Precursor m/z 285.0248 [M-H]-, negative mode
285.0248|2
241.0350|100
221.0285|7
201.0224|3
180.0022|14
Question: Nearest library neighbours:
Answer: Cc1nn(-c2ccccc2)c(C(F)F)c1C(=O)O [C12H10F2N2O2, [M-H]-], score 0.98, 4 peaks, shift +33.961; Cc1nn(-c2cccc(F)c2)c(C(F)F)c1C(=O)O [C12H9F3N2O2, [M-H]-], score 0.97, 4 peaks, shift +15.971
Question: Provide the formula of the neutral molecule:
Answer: C12H9ClF2N2O2
Question: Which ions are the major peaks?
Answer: 241.0350 C11H8ClF2N2-; 221.0285 C11H7ClFN2-
Question: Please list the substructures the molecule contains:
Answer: carboxylic acid; benzene ring; pyrazole; aryl chloride
Question: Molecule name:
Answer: 1-(3-chlorophenyl)-5-(difluoromethyl)-3-methyl-1H-pyrazole-4-carboxylic acid
Question: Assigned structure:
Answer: OC(=O)c1c(C)nn(-c2cccc(Cl)c2)c1C(F)F
Question: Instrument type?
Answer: Bruker timsTOF Pro 2
Question: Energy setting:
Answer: 20 eV
Question: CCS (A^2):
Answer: 161.4
